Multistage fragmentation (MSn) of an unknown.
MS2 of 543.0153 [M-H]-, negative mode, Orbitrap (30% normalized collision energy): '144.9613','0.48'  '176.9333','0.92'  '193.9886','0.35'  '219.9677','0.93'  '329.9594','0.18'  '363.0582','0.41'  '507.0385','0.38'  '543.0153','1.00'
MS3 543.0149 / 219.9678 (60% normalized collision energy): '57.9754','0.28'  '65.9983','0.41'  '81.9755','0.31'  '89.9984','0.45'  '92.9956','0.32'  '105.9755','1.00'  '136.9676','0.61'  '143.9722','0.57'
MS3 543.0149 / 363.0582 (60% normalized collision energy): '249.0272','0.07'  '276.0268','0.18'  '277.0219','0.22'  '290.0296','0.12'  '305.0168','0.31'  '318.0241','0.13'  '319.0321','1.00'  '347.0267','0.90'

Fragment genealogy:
C23H16Cl2F3N2O4S-, minus C16H15Cl2NO2 gives C7HF3NO2S-
1. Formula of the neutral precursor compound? C23H17Cl2F3N2O4S
2. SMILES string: COc1cc2c(cc1OC)CN(C(=O)c1c(Sc3c(Cl)cccc3Cl)cc(C(F)(F)F)[nH]c1=O)C2
